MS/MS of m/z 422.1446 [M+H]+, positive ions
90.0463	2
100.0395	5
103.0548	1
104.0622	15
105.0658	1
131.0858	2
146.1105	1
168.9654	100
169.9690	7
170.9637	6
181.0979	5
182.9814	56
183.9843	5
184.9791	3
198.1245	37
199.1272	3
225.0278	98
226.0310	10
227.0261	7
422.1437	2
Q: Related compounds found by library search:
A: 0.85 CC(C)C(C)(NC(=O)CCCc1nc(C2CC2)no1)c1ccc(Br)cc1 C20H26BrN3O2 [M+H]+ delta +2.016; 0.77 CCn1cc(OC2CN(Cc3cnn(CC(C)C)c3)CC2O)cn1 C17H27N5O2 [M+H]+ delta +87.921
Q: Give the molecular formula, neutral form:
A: C20H28BrN3O2
Q: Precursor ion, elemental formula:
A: C20H29BrN3O2+
Q: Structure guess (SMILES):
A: CC(C)C(C)(NC(=O)CCc1nc(C(C)(C)C)no1)c1ccc(Br)cc1
Q: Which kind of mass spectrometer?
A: Bruker timsTOF Pro 2
Q: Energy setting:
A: stepped 20/40/60 eV
Q: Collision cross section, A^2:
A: 195.2
